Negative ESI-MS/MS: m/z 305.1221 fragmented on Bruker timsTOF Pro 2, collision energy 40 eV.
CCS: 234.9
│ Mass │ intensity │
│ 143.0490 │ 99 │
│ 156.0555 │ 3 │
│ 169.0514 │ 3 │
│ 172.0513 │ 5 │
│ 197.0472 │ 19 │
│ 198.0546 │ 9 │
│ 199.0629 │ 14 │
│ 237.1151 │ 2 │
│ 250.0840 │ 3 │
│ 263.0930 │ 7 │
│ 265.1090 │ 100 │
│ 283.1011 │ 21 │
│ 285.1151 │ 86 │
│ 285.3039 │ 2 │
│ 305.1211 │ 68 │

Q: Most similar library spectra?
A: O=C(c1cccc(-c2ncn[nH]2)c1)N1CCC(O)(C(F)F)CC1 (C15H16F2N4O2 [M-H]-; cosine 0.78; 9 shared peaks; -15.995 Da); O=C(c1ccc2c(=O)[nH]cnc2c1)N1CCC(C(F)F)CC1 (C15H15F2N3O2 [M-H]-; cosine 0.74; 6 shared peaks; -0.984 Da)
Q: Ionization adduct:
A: [M-H]-
Q: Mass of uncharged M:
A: 306.1292
Q: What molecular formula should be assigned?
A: C15H16F2N4O
Q: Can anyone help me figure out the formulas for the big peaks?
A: 285.1151 C15H14FN4O-, 265.1090 C15H13N4O-, 199.0629 C10H7N4O-, 197.0472 C10H5N4O-, 143.0490 C10H7O-
Q: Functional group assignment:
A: amide; benzene ring; piperidine
Q: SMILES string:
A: c1n[nH]c(-c2cccc(C(=O)N3CCC(F)(F)C(C)C3)c2)n1
Q: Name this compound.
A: 4,4-difluoro-3-methyl-1-[3-(1H-1,2,4-triazol-5-yl)benzoyl]piperidine
